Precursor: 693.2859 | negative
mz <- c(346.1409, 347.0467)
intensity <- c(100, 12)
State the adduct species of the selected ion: [2M-H]-
So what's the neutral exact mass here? 347.1481
Formula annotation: C17H21N3O5
Calculated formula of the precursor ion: C34H41N6O10-
MS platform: Bruker timsTOF Pro 2
Which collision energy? 20 eV
Collision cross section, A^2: 249.2
